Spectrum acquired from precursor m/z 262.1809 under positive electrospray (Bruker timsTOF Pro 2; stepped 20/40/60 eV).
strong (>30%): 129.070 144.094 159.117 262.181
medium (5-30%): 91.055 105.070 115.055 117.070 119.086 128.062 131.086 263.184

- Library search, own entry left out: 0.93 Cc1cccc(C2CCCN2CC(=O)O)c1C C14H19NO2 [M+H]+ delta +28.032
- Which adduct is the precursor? [M+H]+
- So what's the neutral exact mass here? 261.1729
- Which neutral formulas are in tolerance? C9H23N7S (+0.2 ppm), C16H23NO2 (+2.9 ppm), C11H24ClN5 (+6.1 ppm), C9H20FN7O (+8.8 ppm); 5 CHNOPSFCl formulas within 10 ppm
- Molecular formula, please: C16H23NO2
- Product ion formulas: 159.117 C12H15+; 144.094 C11H12+; 131.086 C10H11+; 129.070 C10H9+; 128.062 C10H8+; 119.086 C9H11+; 105.070 C8H9+; 91.055 C7H7+
- Inferred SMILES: C1CC(c2ccc(C)c(C)c2)N(CCCC(=O)O)C1
